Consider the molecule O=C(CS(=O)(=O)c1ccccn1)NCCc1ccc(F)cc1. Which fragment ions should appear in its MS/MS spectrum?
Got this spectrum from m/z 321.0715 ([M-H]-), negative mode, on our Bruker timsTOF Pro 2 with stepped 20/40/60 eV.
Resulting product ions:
LARGE [> 30 %]: 92.0513, 109.0466 [C7H6F-], 215.0993
MEDIUM [5–30 %]: 93.0457, 321.0722 [C15H14FN2O3S-]
SMALL [≤ 5 %]: 94.0297
